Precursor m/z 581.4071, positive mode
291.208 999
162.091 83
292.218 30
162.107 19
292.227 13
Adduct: [2M+H]+
Formula: C17H26N2O2
Smiles: CN(C(=O)c1ccn(C)c1C1CCC1)C1CCCCC1O
Instrument: Bruker timsTOF Pro 2
Collision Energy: 20 eV
Ccs: 237.6
